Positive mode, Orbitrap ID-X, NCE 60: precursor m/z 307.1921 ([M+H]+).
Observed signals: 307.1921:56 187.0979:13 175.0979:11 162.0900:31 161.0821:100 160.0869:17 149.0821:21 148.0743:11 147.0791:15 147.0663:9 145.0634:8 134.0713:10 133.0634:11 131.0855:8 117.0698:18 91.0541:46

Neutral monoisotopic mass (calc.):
306.1844
Give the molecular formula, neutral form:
C19H22N4
Compute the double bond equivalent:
11
Tentative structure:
n1c(N2CCC(Cc3ccccc3)CC2)n(C)c2ncccc12
